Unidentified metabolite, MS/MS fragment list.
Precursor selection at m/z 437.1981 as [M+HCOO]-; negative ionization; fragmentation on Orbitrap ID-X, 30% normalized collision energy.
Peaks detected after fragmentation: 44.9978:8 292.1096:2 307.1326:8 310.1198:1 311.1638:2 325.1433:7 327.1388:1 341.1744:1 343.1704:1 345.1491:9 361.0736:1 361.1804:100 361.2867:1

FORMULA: C22H29FO5
CLASS: Hydroxysteroids
SMILES: CC1CC2C3CCC4=CC(=O)C=CC4(C)C3(F)C(O)CC2(C)C1(O)C(=O)CO
